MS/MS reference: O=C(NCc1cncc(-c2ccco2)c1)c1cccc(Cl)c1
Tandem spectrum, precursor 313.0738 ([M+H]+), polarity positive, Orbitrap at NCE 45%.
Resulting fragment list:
      m/z  Int. [%] Annotation
  103.054         6
  130.065        16    C9H8N+
  138.994        87  C7H4ClO+
  158.060       100  C10H8NO+
  173.071        11 C10H9N2O+
  176.071         9
  295.064        19 C17H12ClN2O+
  313.074        47 C17H14ClN2O2+
